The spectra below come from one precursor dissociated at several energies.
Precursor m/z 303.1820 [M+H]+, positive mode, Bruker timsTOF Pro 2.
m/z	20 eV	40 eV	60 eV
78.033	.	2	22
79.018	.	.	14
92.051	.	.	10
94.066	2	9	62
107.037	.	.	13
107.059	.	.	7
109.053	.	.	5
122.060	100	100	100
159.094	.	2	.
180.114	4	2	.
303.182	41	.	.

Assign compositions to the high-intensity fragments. 122.060 C7H8NO+; 94.066 C6H8N+; 92.051 C6H6N+; 79.018 C5H3O+; 78.033 C5H4N+. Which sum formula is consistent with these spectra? C16H22N4O2. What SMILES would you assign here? COc1ccc(CN2CC(CO)C(c3cnn(C)c3)C2)cn1. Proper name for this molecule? [(3S,4R)-1-[(6-methoxypyridin-3-yl)methyl]-4-(1-methyl-1H-pyrazol-4-yl)pyrrolidin-3-yl]methanol.
